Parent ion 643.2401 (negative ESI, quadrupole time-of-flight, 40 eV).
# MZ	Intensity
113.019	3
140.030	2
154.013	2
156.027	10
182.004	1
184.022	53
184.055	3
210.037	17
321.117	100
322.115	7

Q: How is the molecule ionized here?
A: [2M-H]-
Q: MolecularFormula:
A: C15H16F2N4O2
Q: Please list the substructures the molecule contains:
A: amide, aniline nitrogen, benzene ring, pyrazole, aryl fluoride
Q: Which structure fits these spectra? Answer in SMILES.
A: Cc1cc(NC(=O)CN2CCOc3cc(F)c(F)cc32)n(C)n1
